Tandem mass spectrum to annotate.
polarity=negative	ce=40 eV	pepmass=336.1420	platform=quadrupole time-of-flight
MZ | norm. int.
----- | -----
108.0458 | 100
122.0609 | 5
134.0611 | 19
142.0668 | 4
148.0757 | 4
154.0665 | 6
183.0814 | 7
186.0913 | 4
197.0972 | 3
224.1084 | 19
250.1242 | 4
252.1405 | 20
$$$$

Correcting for [M-H]-, the parent compound comes out at 336.1420 + 1.0073 = 337.1493 Da.
Tolerance 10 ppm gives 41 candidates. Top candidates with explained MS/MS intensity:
C18H21F2NO3 +1.0 ppm, 98%
C13H19N7O4 -1.7 ppm, 100%
C16H18F3N5 -6.4 ppm, 100%
The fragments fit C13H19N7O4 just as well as C18H21F2NO3, but the true formula is C18H21F2NO3 (+1.0 ppm, RDBE 8).
Annotated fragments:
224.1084 C15H14NO-, loss of C3H6F2O2
154.0665 C11H8N-, loss of C7H12F2O3
134.0611 C8H8NO-, loss of C10H12F2O2
122.0609 C7H8NO-, loss of C11H12F2O2
108.0458 C6H6NO-, loss of C12H14F2O2
Portions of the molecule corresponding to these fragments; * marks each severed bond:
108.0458 *C(=O)N1CCC(*)CC1
Final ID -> CC1(C(=O)N2CCC(c3ccccc3C(=O)O)CC2)CC(F)(F)C1 | C18H21F2NO3
